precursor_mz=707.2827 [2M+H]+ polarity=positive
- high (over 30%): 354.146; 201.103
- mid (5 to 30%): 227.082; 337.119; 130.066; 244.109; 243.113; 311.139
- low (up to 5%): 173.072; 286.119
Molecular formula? C19H19N3O4. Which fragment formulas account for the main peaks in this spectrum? 354.146 C19H20N3O4+, 337.119 C19H17N2O4+, 227.082 C13H11N2O2+, 201.103 C12H13N2O+, 130.066 C9H8N+. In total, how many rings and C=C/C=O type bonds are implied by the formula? 12. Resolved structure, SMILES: NC(=O)c1cn(CC(=O)N2CCOCC2c2ccco2)c2ccccc12. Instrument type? Bruker timsTOF Pro 2. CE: 20/40/60 eV combined. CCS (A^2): 257.4.
